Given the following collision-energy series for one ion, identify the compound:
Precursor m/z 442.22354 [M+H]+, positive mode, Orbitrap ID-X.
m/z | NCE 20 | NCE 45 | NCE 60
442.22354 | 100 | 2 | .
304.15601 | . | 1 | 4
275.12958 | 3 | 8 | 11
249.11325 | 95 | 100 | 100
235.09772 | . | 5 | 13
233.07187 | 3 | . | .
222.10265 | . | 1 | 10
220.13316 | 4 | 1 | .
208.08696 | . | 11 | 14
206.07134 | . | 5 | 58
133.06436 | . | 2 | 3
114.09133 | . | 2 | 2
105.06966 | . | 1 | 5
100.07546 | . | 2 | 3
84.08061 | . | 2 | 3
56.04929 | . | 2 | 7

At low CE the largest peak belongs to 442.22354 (C26H28N5O2+); by high CE, 249.11325 (C15H13N4+) is largest.
Formula	C26H27N5O2
Smiles	OC(COc1ccccc1)CN1CCN(c2nc(-c3cccnc3)nc3ccccc23)CC1
